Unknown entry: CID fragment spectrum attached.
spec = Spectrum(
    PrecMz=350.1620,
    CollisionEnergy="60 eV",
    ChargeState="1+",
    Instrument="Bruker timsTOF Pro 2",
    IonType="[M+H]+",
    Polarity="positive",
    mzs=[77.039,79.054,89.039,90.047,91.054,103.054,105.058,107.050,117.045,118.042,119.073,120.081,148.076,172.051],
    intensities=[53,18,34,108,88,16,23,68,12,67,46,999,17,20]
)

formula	C19H19N5O2
smiles	CNC(=O)c1ccc(CN(C)C(=O)c2cnn(-c3ccccc3)n2)cc1
name	N-methyl-N-{[4-(methylcarbamoyl)phenyl]methyl}-2-phenyl-2H-1,2,3-triazole-4-carboxamide
